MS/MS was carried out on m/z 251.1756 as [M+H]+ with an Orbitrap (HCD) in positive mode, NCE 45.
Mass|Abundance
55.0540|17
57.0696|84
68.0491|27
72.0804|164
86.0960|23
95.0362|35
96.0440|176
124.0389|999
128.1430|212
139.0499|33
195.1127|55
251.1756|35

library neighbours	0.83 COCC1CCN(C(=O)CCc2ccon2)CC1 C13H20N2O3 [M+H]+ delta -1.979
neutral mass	250.1681
formula	C14H22N2O2
diagnostic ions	57.0696 = butyl cation
smiles	CC(C)CN(CC(C)C)C(=O)c1cncc(O)c1
